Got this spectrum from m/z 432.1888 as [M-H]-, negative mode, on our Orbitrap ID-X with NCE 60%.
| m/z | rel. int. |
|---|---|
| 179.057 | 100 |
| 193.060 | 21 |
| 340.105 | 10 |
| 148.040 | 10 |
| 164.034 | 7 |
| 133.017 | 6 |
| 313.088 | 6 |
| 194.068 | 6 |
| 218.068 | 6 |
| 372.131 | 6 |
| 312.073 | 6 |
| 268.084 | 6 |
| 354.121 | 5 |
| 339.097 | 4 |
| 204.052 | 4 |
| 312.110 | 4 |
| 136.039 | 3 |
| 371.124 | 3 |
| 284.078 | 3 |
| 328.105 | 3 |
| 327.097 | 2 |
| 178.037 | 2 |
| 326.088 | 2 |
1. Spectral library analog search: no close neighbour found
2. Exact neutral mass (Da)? 433.1961
3. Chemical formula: C20H27N5O6
4. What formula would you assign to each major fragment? 340.105 C16H14N5O4-; 193.060 C7H7N5O2-; 179.057 C7H7N4O2-
5. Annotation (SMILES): COCCn1c(NC(CO)c2ccc(OC)c(OC)c2)nc2c1c(=O)n(C)c(=O)n2C
6. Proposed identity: Sdz mks 492
